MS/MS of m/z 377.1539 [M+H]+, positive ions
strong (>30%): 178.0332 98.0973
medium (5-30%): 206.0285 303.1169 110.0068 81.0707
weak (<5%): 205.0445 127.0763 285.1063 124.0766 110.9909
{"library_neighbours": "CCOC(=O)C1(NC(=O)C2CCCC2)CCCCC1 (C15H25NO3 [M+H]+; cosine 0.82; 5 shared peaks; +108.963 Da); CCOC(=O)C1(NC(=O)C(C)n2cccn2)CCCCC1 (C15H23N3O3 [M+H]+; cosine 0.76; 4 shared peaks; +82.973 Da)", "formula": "C19H24N2O4S", "groups": "ester, amide, thiophene", "smiles": "CCOC(=O)C1(NC(=O)Cc2nc(-c3cccs3)oc2C)CCCCC1", "instrument": "Bruker timsTOF Pro 2", "collision_energy": "40 eV", "ccs": "190.3"}
